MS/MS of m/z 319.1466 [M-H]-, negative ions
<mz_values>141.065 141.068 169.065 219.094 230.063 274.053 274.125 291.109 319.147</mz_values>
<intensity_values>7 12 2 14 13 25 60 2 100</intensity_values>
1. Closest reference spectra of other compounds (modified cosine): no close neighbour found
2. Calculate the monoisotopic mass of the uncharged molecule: 320.1536
3. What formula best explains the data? C17H21FN2O3
4. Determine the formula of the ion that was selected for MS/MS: C17H20FN2O3-
5. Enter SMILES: NC(=O)C1(O)CCCN(C(=O)C2(c3cccc(F)c3)CCC2)C1
6. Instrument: Bruker timsTOF Pro 2
7. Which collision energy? 20 eV
8. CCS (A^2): 183.5
